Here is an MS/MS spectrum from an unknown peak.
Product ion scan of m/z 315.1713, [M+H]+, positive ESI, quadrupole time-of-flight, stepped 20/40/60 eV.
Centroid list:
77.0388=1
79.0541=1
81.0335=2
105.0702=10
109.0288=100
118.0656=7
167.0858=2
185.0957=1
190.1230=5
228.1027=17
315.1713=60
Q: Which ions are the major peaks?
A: 228.1027 C14H14NO2+; 109.0288 C6H5O2+; 105.0702 C8H9+
Q: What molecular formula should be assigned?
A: C18H22N2O3
Q: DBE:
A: 9
Q: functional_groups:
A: amide, tertiary amine, benzene ring, morpholine, furan
Q: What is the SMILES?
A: Cc1ccoc1C(=O)NCc1ccccc1CN1CCOCC1
Q: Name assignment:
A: 3-methyl-N-({2-[(morpholin-4-yl)methyl]phenyl}methyl)furan-2-carboxamide
